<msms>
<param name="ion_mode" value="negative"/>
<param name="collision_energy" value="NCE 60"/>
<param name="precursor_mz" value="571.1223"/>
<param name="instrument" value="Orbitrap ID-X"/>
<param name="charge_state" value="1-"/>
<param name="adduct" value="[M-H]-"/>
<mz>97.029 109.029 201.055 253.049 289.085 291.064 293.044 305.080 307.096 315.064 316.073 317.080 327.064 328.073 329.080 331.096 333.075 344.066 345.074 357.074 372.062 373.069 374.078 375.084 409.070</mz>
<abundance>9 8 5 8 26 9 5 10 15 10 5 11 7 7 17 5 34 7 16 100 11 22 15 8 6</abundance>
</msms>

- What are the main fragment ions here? 374.078 C22H14O6-; 373.069 C22H13O6-; 357.074 C22H13O5-; 345.074 C21H13O5-; 333.075 C20H13O5-; 329.080 C21H13O4-; 307.096 C19H15O4-; 289.085 C19H13O3-
- How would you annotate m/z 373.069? C22H13O6-
- Formula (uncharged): C31H24O11
- What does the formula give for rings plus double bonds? 20
- SMILES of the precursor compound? COC(=O)C12Oc3cc4c(c(O)c3C(O)=C1C(=O)CCC2O)C1C=CC2(C4)C(=O)c3cc(C)cc(O)c3C(O)=C2C1=O
- Annotated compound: Xanthoquinodin A1
- Family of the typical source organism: Chaetomiaceae
